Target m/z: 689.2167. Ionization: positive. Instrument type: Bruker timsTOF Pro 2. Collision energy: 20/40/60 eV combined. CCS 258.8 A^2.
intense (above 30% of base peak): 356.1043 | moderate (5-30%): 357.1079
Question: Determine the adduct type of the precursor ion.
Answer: [2M+Na]+
Question: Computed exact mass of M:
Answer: 333.1147
Question: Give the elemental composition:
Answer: C16H19N3O3S
Question: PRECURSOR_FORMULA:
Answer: C32H38N6NaO6S2+
